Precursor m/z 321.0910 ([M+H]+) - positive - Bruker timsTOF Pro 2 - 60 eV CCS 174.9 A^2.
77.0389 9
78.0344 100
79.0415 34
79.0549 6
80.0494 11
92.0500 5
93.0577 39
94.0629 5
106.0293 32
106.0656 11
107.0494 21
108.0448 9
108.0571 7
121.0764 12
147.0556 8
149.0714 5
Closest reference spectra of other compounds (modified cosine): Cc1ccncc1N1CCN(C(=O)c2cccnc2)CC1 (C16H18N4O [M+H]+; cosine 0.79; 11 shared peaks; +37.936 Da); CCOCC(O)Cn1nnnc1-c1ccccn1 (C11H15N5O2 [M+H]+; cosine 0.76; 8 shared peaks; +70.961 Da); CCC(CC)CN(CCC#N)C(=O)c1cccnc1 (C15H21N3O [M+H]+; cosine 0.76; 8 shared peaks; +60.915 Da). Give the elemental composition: C15H16N2O4S. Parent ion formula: C15H17N2O4S+. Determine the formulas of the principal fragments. 121.0764 C7H9N2+; 107.0494 C7H7O+; 106.0293 C6H4NO+; 93.0577 C6H7N+; 78.0344 C5H4N+. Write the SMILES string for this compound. Cc1ccc(C2CS(=O)(=O)CCN2C(=O)c2cccnc2)o1.
